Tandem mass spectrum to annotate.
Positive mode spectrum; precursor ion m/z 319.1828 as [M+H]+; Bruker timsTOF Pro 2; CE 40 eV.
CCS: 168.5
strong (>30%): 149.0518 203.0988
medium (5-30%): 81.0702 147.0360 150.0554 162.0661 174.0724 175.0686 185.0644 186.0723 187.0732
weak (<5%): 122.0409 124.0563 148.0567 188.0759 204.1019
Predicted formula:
C18H23FN2O2
List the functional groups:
aniline nitrogen, nitrile, benzene ring, piperidine, aryl fluoride
Which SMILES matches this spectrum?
c1cc(F)c(C#N)c(N2CCC(OCC3CCCCO3)CC2)c1
Name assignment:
2-fluoro-6-{4-[(oxan-2-yl)methoxy]piperidin-1-yl}benzonitrile
